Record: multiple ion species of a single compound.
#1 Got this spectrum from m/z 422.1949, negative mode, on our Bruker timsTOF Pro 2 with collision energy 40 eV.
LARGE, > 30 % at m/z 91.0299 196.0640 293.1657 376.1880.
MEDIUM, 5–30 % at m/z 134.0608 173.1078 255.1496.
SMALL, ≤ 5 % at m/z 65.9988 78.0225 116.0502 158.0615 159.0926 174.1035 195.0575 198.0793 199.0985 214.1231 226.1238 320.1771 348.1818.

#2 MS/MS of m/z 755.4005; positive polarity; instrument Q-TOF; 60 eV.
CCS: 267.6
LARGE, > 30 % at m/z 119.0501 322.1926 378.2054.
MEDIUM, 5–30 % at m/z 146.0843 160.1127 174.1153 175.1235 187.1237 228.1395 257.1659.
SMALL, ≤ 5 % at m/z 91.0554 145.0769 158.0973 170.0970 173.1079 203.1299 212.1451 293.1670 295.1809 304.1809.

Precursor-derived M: 377.1967 from 422.1949 as [M+HCOO]-; 377.1966 from 755.4005 as [2M+H]+.
FORMULA	C20H23N7O
FRAGMENTS	from the [2M+H]+ precursor, 378.2054 C20H24N7O+, 187.1237 C12H15N2+, 160.1127 C11H14N+, 146.0843 C9H10N2+, 119.0501 C8H7O+
SMILES	Cc1cccc(C(=O)NCC23CCCC2CN(c2ccc4nnnn4n2)C3)c1
